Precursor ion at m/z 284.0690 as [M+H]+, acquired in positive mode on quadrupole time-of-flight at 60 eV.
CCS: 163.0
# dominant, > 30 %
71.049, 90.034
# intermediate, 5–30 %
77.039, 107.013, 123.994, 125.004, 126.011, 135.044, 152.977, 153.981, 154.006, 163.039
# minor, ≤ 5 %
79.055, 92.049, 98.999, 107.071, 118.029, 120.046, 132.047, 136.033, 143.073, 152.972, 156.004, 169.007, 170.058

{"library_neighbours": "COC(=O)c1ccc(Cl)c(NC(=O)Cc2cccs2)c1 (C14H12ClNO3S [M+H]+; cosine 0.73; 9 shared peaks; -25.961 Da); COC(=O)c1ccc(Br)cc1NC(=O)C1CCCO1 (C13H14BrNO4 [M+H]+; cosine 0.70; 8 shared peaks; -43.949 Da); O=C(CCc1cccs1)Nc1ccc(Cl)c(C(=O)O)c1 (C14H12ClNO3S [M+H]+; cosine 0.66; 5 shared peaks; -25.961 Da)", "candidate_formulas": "C12H14FN3S2 (+1.4 ppm), C13H14ClNO4 (+2.1 ppm), C9H15F2N3OS2 (-2.6 ppm), C17H8F3N (+3.0 ppm); 39 CHNOPSFCl formulas within 10 ppm", "formula": "C13H14ClNO4", "precursor_ion": "C13H15ClNO4+", "groups": "ester, amide, methoxy, benzene ring, aryl chloride", "smiles": "O(C)C(=O)c1ccc(Cl)c(NC(=O)C2CCCO2)c1", "name": "methyl 4-chloro-3-(oxolane-2-amido)benzoate"}
